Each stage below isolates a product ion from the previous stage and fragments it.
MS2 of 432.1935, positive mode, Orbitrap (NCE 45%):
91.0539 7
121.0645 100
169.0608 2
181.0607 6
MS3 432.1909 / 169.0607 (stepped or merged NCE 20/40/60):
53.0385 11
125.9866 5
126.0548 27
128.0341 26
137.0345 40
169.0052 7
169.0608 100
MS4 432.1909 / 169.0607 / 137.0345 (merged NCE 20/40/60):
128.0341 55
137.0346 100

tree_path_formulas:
C25H26N3O4+, minus C18H17NO gives C7H9N2O3+, minus CH4O gives C6H5N2O2+
1. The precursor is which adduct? [M+H]+
2. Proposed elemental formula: C25H25N3O4
3. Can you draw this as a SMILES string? COc1cccc(COc2cn(C)c(C(=O)NCCc3c[nH]c4ccccc34)cc2=O)c1
